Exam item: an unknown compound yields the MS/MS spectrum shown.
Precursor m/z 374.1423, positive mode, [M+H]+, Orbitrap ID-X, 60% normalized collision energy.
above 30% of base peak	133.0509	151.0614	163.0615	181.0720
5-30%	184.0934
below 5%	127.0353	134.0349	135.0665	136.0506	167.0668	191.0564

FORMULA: C18H17F2N5O2
SMILES: C1C(c2c(F)cccc2F)CCN1C(=O)Cn1cnc2c(cnn2C)c1=O
